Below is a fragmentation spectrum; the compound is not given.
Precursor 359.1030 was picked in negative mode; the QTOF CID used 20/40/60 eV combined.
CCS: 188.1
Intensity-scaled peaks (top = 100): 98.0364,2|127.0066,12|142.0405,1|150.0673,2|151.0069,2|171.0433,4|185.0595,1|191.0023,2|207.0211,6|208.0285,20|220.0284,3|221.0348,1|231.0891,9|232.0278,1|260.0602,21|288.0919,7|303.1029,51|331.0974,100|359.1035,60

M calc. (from [M-H]-): 359.1030 + 1.0073 = 360.1103 Da
formula_candidates=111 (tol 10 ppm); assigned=C16H17ClN6O2; error=+0.3 ppm; rdbe=11
Diagnostic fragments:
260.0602 C13H11ClN3O-, loss of C3H5N3O
208.0285 C9H7ClN3O-, loss of C7H9N3O
Fragments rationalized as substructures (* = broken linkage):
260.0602 *CCCCN(*)Cc1cc(=O)n2cc(Cl)ccc2n1
208.0285 *N(*)Cc1cc(=O)n2cc(Cl)ccc2n1
Record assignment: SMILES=O=c1nc(C2CCCCN2Cc2cc(=O)n3cc(Cl)ccc3n2)[nH][nH]1; formula=C16H17ClN6O2
